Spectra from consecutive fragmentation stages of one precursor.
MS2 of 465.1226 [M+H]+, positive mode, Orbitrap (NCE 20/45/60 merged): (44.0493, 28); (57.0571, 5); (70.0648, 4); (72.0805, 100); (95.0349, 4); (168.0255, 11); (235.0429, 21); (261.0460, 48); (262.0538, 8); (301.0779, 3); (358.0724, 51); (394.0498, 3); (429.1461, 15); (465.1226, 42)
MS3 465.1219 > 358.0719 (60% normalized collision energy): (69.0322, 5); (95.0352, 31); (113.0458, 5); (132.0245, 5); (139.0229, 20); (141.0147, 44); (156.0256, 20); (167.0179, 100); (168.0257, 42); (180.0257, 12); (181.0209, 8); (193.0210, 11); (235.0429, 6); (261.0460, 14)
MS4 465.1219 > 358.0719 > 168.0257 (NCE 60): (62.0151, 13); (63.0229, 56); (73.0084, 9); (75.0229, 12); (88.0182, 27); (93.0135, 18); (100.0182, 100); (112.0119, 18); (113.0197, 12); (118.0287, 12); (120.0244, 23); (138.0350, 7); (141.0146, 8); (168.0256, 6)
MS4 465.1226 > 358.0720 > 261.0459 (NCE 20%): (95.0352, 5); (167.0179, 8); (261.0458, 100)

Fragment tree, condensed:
C18H19ClF5N6O+ -(C4H10ClN)-> C14H9F5N5O+
Question: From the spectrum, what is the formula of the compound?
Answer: C18H18ClF5N6O
Question: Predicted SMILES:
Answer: CNCCCOc1cc(F)c(-c2c(Cl)nc3ncnn3c2NC(C)C(F)(F)F)c(F)c1
Question: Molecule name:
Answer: Cevipabulin
